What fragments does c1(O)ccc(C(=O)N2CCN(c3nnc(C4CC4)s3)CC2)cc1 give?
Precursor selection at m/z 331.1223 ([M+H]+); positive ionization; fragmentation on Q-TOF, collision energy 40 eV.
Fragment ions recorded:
medium (5-30%): m/z 168.060 / 93.034
strong (30-100%): m/z 211.102 / 121.029
Collision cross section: 178.8
